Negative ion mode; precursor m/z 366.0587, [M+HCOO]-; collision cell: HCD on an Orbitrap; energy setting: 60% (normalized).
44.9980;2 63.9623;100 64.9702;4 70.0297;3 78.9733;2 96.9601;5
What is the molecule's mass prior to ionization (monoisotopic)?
321.0602
Candidate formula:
C13H17ClFNO3S
Fragmentation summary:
96.9601 HO4S-, 64.9702 HO2S-, 63.9623 O2S-
Canonical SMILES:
O=S(=O)(Cc1ccc(F)c(Cl)c1)NC1CCCOCC1
